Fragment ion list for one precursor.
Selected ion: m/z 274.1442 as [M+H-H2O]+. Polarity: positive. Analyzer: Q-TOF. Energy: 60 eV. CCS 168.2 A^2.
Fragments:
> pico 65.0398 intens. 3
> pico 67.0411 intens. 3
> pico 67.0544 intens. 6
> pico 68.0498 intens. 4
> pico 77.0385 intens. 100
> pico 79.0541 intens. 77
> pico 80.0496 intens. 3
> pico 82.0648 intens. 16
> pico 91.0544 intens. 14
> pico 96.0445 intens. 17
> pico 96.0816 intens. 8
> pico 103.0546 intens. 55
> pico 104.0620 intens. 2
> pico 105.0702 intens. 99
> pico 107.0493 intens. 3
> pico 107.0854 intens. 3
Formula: C16H21NO4
Name: 1-{[2-(2,5-dimethylphenoxy)acetamido]methyl}cyclobutane-1-carboxylic acid
Smiles: Cc1ccc(C)c(OCC(=O)NCC2(C(=O)O)CCC2)c1
